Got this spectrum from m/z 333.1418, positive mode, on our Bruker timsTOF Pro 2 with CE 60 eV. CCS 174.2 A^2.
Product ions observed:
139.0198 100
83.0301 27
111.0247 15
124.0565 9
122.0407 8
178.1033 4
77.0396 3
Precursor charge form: [M+H]+. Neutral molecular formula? C18H18F2N2O2. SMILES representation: O=C(NCC1CCN(c2ccccc2F)C1)c1ccc(O)cc1F.
